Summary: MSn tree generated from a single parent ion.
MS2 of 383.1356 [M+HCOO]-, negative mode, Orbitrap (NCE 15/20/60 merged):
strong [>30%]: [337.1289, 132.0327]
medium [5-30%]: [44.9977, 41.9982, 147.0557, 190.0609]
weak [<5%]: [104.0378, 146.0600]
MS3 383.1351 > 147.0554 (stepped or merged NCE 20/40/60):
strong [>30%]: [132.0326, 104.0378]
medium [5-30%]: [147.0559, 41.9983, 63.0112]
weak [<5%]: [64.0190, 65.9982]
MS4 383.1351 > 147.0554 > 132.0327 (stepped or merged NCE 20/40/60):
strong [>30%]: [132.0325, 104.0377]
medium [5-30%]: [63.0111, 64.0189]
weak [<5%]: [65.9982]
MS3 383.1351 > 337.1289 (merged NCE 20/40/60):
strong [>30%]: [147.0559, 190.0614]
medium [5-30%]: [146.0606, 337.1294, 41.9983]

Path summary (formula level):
C19H19N4O5- -(C11H12N2O4)-> C8H7N2O- -(CH3)-> C7H4N2O-
C19H19N4O5- -(CH2O2)-> C18H17N4O3-
Provide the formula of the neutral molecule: C18H18N4O3
Structure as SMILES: O=C(N)C(Cc1ccccc1)NC(=O)c1cnn2ccc(OC)cc12
